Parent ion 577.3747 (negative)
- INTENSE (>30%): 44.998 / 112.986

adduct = [M+HCOO]-
neutral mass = 532.3764
formula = C32H52O6
fragments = 44.998 CHO2-
name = alisol A 24-acetate
smiles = C1CC2(C)C(=C1C(C)CC(O)C(OC(C)=O)C(C)(C)O)CC(O)C1C3(C)CCC(=O)C(C)(C)C3CCC12C
instrument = Orbitrap ID-X
collision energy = NCE 30%
